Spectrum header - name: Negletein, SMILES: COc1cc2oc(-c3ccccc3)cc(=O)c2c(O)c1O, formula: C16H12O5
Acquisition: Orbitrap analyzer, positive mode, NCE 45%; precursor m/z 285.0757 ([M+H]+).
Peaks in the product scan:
285.076 ... 38
270.053 ... 100
255.065 ... 7
168.005 ... 6
123.008 ... 4
